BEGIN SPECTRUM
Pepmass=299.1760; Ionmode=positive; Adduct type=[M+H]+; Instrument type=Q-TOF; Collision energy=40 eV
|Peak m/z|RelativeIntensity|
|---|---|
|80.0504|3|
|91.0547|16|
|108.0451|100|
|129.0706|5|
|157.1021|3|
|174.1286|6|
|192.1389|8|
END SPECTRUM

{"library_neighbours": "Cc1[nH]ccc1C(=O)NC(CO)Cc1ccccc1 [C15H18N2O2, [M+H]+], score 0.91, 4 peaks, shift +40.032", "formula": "C18H22N2O2", "fragments": "192.1389 C12H18NO+; 108.0451 C6H6NO+; 91.0547 C7H7+", "diagnostic_ions": "91.0547 = benzyl/tropylium", "smiles": "c1ccccc1CC1(CO)CCCN1C(=O)c1cc[nH]c1C", "name": "[2-benzyl-1-(2-methyl-1H-pyrrole-3-carbonyl)pyrrolidin-2-yl]methanol"}
